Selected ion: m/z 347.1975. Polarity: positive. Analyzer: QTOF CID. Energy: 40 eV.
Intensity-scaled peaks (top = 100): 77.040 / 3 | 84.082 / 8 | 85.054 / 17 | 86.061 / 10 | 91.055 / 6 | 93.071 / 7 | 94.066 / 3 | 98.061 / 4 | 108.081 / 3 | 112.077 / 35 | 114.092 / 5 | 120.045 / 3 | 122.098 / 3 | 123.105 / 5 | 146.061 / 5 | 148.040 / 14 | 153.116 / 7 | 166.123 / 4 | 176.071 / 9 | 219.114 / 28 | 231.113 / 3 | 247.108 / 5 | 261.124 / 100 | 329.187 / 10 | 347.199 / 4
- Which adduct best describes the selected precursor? [M+H]+
- what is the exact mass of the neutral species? 346.1893
- Which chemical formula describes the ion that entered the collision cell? C19H27N2O4+
- Identify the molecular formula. C19H26N2O4
- Identify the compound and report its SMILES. COc1cc(C#N)ccc1OCCN1CCOCC1C1CCCC1O
